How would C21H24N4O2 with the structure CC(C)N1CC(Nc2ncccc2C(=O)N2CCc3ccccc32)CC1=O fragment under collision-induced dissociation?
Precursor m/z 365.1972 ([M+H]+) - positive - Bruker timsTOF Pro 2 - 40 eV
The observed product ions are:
[82.029] 3 <C4H4NO+>; [84.045] 31 <C4H6NO+>; [93.045] 13 <C5H5N2+>; [120.081] 4 <C8H10N+>; [121.040] 100 <C6H5N2O+>; [124.076] 3 <C7H10NO+>; [126.092] 57 <C7H12NO+>; [145.040] 3 <C8H5N2O+>; [147.056] 2 <C8H7N2O+>; [159.056] 2 <C9H7N2O+>; [161.072] 2 <C9H9N2O+>; [162.067] 4 <C8H8N3O+>; [175.111] 3; [176.082] 5 <C9H10N3O+>; [186.067] 2 <C10H8N3O+>; [187.051] 9 <C10H7N2O2+>; [204.077] 8 <C10H10N3O2+>; [204.113] 3 <C11H14N3O+>; [240.114] 12 <C14H14N3O+>; [246.124] 4 <C13H16N3O2+>
CCS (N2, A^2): 192.0
